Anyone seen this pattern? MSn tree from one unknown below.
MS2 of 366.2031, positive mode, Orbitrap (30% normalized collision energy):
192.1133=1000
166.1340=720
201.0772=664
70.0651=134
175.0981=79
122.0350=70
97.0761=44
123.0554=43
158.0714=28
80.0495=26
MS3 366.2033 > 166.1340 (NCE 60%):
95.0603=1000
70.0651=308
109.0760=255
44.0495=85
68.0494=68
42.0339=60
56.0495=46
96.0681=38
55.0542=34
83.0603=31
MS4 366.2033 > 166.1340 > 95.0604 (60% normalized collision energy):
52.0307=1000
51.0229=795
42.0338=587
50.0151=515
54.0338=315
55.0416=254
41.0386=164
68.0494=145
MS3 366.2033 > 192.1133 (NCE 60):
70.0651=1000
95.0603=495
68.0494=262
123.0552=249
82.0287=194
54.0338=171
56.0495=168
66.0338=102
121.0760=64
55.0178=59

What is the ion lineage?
C19H24N7O+ -(C10H8N4O)-> C9H16N3+ -(C4H9N)-> C5H7N2+
C19H24N7O+ -(C9H10N4)-> C10H14N3O+
Adduct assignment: [M+H]+. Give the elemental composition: C19H23N7O. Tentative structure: Cn1nccc1C1CCCN(C(=O)Nc2ccn(Cc3ccncc3)n2)C1.
